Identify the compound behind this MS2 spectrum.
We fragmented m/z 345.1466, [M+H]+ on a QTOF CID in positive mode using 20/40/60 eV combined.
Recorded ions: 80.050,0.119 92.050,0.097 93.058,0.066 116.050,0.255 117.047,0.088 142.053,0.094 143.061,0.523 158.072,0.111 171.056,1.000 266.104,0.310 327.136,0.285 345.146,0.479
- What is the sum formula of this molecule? C19H16N6O
- Connectivity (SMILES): O=C(Nc1ccn(Cc2ccncc2)n1)c1cccc(-n2cccn2)c1
